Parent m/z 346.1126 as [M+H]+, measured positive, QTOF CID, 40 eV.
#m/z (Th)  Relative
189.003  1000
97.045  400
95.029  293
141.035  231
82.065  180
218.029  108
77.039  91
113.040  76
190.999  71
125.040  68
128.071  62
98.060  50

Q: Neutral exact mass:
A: 345.1046
Q: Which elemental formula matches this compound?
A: C15H20FNO5S
Q: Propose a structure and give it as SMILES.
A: CCOC(=O)C1CCN(S(=O)(=O)c2cc(F)ccc2OC)CC1
Q: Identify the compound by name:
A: ethyl 1-(5-fluoro-2-methoxybenzenesulfonyl)piperidine-4-carboxylate
